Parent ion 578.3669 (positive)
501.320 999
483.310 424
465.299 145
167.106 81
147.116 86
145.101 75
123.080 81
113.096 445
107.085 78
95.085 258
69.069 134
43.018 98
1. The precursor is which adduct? [M+NH4]+
2. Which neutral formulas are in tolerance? C25H45FN6O7 (-0.5 ppm), C30H47F3O6 (+1.1 ppm), C24H49FN2O11 (+1.8 ppm), C32H48O8 (-3.3 ppm); 107 CHNOPSFCl formulas within 5 ppm
3. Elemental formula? C32H48O8
4. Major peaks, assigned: 501.320 C30H45O6+; 483.310 C30H43O5+; 465.299 C30H41O4+; 147.116 C11H15+; 113.096 C7H13O+; 95.085 C7H11+; 69.069 C5H9+; 43.018 C2H3O+
5. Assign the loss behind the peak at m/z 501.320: C2H7NO2
6. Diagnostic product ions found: 69.069 = prenyl cation
7. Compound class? Steroids and steroid derivatives
8. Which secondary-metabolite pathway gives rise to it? Terpenoids > Triterpenoids
9. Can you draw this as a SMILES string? OC1CC2(C)C3CC=C4C(CC(O)C(=O)C4(C)C)C3(C)C(=O)CC2(C)C1C(C)(O)C(=O)CCC(C)(C)OC(C)=O
10. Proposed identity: Dihydrocucurbitacin b
11. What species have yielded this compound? Bryonia alba, Wilbrandia ebracteata, among others
12. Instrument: Orbitrap ID-X, MSn scans merged into one pseudo-MS2
13. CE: stepped or merged NCE 15/20/40/60
